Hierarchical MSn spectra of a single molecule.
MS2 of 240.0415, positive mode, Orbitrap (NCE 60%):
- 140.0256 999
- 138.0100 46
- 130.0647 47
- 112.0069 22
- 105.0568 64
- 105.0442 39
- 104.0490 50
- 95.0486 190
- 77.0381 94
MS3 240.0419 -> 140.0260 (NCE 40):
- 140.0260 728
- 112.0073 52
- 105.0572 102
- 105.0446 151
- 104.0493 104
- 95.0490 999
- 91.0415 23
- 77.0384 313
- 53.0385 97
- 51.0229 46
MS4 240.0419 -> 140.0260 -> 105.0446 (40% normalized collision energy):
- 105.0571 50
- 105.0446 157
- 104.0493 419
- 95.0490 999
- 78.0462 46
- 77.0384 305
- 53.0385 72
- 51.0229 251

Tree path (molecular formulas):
C11H11ClNO3+ -(C4H4O3)-> C7H7ClN+
Adduct	[M+H]+
Formula	C11H10ClNO3
Name	1-(2-chlorophenyl)-5-oxopyrrolidine-3-carboxylic acid
Smiles	O=C(O)C1CC(=O)N(c2ccccc2Cl)C1
